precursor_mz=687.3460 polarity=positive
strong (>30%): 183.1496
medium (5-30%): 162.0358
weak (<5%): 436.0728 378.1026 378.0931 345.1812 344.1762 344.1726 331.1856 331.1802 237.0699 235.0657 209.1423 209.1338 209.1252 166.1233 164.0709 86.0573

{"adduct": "[2M+H]+", "formula": "C19H22FN3O2", "fragments": "183.1496 C10H19N2O+", "smiles": "C1(=O)CCCN1C1CCCN(C(=O)c2c[nH]c3cccc(F)c23)CC1", "instrument": "Bruker timsTOF Pro 2", "collision_energy": "60 eV", "ccs": "245.8"}
